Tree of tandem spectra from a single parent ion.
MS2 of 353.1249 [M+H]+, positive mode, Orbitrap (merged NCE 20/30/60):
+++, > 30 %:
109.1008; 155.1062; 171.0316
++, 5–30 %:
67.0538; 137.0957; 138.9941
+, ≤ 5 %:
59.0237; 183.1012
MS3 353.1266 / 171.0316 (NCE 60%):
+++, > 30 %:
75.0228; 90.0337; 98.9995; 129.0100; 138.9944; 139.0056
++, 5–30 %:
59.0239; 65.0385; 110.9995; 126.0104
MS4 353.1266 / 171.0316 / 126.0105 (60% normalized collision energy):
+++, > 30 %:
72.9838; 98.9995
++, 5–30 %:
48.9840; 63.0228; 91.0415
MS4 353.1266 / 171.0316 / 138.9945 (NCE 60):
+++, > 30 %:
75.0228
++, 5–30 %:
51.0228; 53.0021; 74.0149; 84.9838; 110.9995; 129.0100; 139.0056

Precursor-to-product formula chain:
C17H22ClN2O4+, minus C10H14O3 gives C7H8ClN2O+, minus CH3NO gives C6H5ClN+
C17H22ClN2O4+, minus C10H14O3 gives C7H8ClN2O+, minus H4N2 gives C7H4ClO+
Formula:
C17H21ClN2O4
Enter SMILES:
CC1(C(=O)O)CCC(C(=O)NNC(=O)c2ccccc2Cl)C1(C)C
